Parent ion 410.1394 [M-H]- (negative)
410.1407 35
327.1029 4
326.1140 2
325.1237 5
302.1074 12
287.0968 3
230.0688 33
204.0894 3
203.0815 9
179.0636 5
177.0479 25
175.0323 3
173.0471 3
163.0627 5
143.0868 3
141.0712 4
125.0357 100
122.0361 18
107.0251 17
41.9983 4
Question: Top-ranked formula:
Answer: C21H22ClN5O2
Question: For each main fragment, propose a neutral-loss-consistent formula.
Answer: 230.0688 C10H8N5O2-; 177.0479 C11H10Cl-; 122.0361 C5H4N3O-
Question: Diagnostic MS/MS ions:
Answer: 41.9983 = cyanate
Question: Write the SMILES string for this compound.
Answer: Cc1cc(NC(=O)C2(c3ccc(Cl)cc3)CCCC2)n(-c2nc(=O)cc(C)[nH]2)n1
Question: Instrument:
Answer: Orbitrap ID-X
Question: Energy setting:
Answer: NCE 45
